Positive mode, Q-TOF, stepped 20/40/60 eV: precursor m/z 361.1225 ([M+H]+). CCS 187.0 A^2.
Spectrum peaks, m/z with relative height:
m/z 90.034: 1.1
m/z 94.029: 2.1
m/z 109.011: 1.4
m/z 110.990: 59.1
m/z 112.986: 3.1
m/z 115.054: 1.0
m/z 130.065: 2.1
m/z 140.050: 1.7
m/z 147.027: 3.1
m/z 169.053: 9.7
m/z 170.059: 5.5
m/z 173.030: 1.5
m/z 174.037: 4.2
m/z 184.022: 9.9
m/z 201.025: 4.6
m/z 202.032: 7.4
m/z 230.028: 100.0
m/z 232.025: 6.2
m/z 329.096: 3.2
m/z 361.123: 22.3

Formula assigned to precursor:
C18H21N2O4S+
Peak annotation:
230.028 C12H8NO2S+; 202.032 C11H8NOS+; 184.022 C11H6NS+; 170.059 C11H8NO+; 110.990 C5H3OS+
Which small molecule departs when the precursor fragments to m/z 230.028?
C6H13NO2
Elemental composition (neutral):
C18H20N2O4S
Top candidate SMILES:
COCC1CN(C(=O)c2cccc(NC(=O)c3cccs3)c2)CCO1
